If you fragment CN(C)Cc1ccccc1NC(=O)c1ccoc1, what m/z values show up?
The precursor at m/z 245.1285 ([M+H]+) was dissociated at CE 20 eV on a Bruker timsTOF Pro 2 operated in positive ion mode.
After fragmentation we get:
132.0448 100 C8H6NO+
200.0709 100 C12H10NO2+
245.1285 27 C14H17N2O2+
172.0759 17 C11H10NO+
106.0657 5 C7H8N+
130.0652 2 C9H8N+
Collision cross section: 152.8
